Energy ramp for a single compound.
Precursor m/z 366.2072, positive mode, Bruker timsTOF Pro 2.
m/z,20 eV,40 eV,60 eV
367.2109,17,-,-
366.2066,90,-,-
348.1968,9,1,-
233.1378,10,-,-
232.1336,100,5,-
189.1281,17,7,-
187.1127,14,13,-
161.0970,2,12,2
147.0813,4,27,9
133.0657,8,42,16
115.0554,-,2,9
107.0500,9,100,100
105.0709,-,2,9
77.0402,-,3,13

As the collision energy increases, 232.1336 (C14H18NO2+) gives way to 107.0500 (C7H7O+) as the dominant ion.
adduct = [M+H]+
fragments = 232.1336 C14H18NO2+; 189.1281 C13H17O+; 187.1127 C13H15O+; 161.0970 C11H13O+; 147.0813 C10H11O+; 133.0657 C9H9O+; 107.0500 C7H7O+; 77.0402 C6H5+
formula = C23H27NO3
smiles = Oc1ccc(CCC2CCN(C(=O)C3(O)Cc4ccccc4C3)CC2)cc1
